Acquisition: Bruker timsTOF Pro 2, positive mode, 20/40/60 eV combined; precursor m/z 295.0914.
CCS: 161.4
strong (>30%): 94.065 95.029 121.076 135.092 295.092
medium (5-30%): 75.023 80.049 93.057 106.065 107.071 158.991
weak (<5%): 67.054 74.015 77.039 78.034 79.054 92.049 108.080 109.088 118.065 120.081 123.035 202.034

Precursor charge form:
[M+H]+
Deduce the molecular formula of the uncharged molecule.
C14H15FN2O2S
SMILES:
S(=O)(=O)(c1ccc(F)cc1)N1CCn2cccc2C1C
